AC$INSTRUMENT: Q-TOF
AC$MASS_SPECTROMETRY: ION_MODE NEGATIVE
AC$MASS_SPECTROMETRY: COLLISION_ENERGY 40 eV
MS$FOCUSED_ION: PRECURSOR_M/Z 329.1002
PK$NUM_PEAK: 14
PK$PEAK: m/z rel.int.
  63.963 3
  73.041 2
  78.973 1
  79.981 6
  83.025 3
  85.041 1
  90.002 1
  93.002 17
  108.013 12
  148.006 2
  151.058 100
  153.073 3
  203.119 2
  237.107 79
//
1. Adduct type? [M-H]-
2. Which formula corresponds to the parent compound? C14H22N2O3S2
3. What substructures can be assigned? amide; sulfonamide; thiophene
4. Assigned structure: CCS(=O)(=O)NCC(=O)NCc1cc2c(s1)CCCCC2
